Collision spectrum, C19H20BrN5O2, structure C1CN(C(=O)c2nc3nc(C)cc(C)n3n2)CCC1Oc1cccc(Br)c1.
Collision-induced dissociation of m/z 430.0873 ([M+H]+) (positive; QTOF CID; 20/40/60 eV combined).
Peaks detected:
x = [175.062, 430.088, 258.136, 204.088, 107.061, 193.073, 110.061, 149.082]
intensity = [100, 81, 26, 21, 10, 8, 6, 4]
ion = ["C8H7N4O+", "C19H21BrN5O2+", "C13H16N5O+", "C9H10N5O+", "", "", "C6H8NO+", "C7H9N4+"]
Collision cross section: 197.1
